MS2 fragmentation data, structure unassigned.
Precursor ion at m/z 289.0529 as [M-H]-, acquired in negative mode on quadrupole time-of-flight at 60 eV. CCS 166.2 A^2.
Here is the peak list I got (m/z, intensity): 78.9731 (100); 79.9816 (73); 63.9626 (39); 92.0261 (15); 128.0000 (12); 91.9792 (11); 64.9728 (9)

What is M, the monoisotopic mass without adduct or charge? 290.0604. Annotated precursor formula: C10H14ClN4O2S-. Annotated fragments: 79.9816 H2NO2S-, 78.9731 HNO2S-, 63.9626 O2S-. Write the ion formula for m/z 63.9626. O2S-. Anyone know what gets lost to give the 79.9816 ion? C10H12ClN3. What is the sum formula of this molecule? C10H15ClN4O2S. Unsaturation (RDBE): 5. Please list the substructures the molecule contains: sulfonamide, pyrrolidine, pyrimidine, aryl chloride. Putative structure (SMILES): C1C(CS(N)(=O)=O)C(C)CN1c1ncncc1Cl. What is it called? rac-[(3R,4R)-1-(5-chloropyrimidin-4-yl)-4-methylpyrrolidin-3-yl]methanesulfonamide.
